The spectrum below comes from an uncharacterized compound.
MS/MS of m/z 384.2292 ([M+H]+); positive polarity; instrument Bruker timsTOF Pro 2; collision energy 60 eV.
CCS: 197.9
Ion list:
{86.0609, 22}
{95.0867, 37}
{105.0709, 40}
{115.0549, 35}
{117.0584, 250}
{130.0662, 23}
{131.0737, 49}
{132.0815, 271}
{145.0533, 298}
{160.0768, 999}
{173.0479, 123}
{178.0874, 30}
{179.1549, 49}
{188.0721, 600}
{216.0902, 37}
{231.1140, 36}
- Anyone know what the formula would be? C22H29N3O3
- Canonical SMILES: CC(=O)N1CCN(C(=O)c2ccc3c(c2)NC(=O)C3(C)C)CC12CCCCC2
